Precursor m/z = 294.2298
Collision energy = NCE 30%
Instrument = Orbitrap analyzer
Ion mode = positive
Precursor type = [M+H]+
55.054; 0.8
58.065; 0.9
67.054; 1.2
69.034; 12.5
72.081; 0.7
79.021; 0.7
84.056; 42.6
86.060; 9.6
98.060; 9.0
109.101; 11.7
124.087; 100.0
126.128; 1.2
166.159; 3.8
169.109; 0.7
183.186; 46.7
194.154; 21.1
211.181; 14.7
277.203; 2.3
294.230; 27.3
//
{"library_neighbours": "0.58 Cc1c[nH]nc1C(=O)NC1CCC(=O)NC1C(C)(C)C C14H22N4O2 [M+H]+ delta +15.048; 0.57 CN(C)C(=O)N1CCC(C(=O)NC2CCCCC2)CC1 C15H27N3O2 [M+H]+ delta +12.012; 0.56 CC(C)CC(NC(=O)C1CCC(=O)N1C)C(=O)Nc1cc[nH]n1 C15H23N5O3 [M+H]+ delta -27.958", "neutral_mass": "293.2216", "candidate_formulas": "C12H28FN5O2 (-0.6 ppm), C13H32N3O2P (-2.4 ppm), C14H32ClN3O (-3.0 ppm), C15H27N5O (+3.3 ppm)", "formula": "C15H27N5O", "precursor_ion": "C15H28N5O+", "fragments": "183.186 C11H23N2+, 124.087 C6H10N3+, 84.056 C3H6N3+", "smiles": "C1CC(CNC(=O)C(C)(C)n2ccc(N)n2)CCC1CN"}
